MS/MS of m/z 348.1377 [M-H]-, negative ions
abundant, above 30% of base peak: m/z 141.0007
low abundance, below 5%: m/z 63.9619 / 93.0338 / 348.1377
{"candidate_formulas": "C13H27F3NO2PS (-0.7 ppm), C20H19F4N (-1.1 ppm), C17H23N3O3S (-3.0 ppm); 32 CHNOPSFCl formulas within 5 ppm", "formula": "C17H23N3O3S", "precursor_ion": "C17H22N3O3S-", "smiles": "Cc1cc(NC(=O)CCCS(=O)(=O)c2ccccc2)n(C(C)C)n1", "instrument": "Orbitrap ID-X", "collision_energy": "NCE 30%"}
